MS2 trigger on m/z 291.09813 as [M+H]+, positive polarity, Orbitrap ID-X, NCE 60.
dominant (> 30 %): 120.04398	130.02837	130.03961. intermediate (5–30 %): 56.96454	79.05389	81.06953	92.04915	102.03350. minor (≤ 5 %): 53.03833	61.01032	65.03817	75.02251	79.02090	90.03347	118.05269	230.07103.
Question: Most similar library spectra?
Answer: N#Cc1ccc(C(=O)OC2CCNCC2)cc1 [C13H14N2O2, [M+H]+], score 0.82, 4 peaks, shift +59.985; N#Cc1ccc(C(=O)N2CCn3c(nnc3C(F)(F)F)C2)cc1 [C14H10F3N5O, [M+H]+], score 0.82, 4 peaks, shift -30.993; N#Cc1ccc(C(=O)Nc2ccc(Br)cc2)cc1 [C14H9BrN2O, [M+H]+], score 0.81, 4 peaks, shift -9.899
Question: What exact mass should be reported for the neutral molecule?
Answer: 290.0916
Question: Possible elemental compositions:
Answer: C11H15FN2O6 (-1.9 ppm), C15H10N6O (-2.6 ppm), C9H15ClN6O3 (+5.0 ppm); 25 CHNOPSFCl formulas within 5 ppm
Question: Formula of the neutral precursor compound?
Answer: C15H10N6O
Question: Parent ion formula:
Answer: C15H11N6O+
Question: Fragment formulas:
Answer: 130.03961 C7H4N3+, 130.02837 C8H4NO+, 120.04398 C7H6NO+, 102.03350 C7H4N+, 92.04915 C6H6N+, 79.05389 C6H7+
Question: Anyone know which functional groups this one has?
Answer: amide; nitrile; benzene ring
Question: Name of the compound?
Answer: 3-Cyano-N-[3-(1H-tetrazol-5-yl)-phenyl]-benzamide
Question: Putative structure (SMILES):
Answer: N#Cc1cccc(C(=O)Nc2cccc(-c3nn[nH]n3)c2)c1
